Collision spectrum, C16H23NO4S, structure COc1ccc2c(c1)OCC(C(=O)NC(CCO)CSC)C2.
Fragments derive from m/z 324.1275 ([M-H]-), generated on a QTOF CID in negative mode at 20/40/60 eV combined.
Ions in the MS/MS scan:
133.030 29 C8H5O2-
148.053 22 C9H8O2-
163.076 50 C10H11O2-
176.071 7 C10H10NO2-
177.055 8 C10H9O3-
206.083 39 C11H12NO3-
246.117 3
324.128 100 C16H22NO4S-
CCS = 182.1
